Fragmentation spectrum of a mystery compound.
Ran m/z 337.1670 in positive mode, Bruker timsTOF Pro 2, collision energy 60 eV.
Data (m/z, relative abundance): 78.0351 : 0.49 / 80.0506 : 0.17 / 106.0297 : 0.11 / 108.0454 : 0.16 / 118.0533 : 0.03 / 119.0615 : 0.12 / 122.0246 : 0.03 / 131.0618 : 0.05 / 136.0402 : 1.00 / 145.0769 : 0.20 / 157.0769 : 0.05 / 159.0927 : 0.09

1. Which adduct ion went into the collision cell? [M+H]+
2. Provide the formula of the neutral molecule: C19H20N4O2
3. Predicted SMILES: COc1ncccc1C(=O)N1CCC(c2c[nH]c3ncccc23)CC1
